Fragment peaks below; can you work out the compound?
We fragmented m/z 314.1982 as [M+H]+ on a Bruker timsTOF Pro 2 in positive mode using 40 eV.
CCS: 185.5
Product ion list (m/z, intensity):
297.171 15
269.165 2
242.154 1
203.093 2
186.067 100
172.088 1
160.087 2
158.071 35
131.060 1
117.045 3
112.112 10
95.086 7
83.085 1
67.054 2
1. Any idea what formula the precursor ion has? C17H24N5O+
2. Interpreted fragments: 297.171 C17H21N4O+; 186.067 C10H8N3O+; 158.071 C9H8N3+; 112.112 C7H14N+; 95.086 C7H11+
3. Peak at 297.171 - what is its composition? C17H21N4O+
4. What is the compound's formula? C17H23N5O
5. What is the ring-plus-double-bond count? 9
6. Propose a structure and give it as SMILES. Cc1nnc(-c2ccc(C(=O)N3CCCC(C)C3CN)cc2)[nH]1
7. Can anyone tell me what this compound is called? 1-{3-methyl-1-[4-(5-methyl-4H-1,2,4-triazol-3-yl)benzoyl]piperidin-2-yl}methanamine
